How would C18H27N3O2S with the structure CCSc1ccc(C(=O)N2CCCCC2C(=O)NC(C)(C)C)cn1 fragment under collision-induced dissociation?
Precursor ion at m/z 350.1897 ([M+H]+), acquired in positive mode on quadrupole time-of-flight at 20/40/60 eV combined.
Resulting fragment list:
350.191 12
277.101 40
249.107 39
166.033 100
138.002 19
110.007 12
105.058 2
84.082 4
